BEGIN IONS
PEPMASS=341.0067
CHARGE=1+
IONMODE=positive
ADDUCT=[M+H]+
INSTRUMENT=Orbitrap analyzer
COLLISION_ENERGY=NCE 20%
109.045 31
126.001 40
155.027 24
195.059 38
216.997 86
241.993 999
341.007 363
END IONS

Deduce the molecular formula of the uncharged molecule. C12H13BrN4OS. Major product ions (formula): 241.993 C8H9BrN3O+, 195.059 C9H11N2OS+, 126.001 C5H4NOS+. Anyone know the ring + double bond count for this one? 8. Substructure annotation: amide, pyrazole, thiazole, aryl bromide. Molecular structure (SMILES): Cc1ncsc1C(=O)N1CC(Cn2cc(Br)cn2)C1.
